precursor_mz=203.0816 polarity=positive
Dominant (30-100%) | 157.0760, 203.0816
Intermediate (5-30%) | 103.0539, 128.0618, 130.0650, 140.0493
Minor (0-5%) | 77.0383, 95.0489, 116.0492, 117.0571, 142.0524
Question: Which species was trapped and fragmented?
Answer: [M+H]+
Question: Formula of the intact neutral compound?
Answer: C11H10N2O2
Question: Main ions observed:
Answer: 157.0760 C10H9N2+, 140.0493 C10H6N+
Question: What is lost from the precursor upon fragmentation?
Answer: CH2O2 (formic acid (or H2O + CO)) to 157.0760
Question: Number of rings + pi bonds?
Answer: 8
Question: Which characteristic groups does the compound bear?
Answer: carboxylic acid; benzene ring; pyrazole
Question: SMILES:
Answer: O=C(O)Cc1cn[nH]c1-c1ccccc1
Question: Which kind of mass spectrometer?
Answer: Orbitrap ID-X
Question: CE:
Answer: NCE 20/30/45/60 merged
